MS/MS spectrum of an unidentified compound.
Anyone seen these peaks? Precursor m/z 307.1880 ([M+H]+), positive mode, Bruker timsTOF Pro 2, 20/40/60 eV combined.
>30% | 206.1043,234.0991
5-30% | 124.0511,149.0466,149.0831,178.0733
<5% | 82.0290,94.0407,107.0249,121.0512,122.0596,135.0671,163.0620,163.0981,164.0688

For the [M+H]+ case the neutral comes to 307.1880 - 1.0073 = 306.1807 Da.
19 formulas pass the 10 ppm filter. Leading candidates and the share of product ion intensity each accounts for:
C14H22N6O2 +1.0 ppm, 100%
C14H30N2OS2 +2.5 ppm, 85%
C9H23ClN10 +3.8 ppm, 91%
C12H27N4O3P -4.4 ppm, 77%
Chosen: C14H22N6O2. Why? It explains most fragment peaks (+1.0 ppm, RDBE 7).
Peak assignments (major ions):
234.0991 C10H12N5O2+, loss of C4H11N
206.1043 C9H12N5O+, loss of C5H11NO
178.0733 C7H8N5O+, loss of C7H15NO
149.0466 C6H5N4O+, loss of C8H18N2O
121.0512 C5H5N4+, loss of C9H18N2O2
Parts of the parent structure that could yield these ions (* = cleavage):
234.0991 *C(=O)CN(CC)c1nc2c(cnn2C)c(=O)[nH]1
206.1043 *CN(CC)c1nc2c(cnn2C)c(=O)[nH]1
149.0466 *c1nc2c(cnn2C)c(=O)[nH]1
Result: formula C14H22N6O2, SMILES CCN(CC(=O)NC(C)(C)C)c1nc2c(cnn2C)c(=O)[nH]1
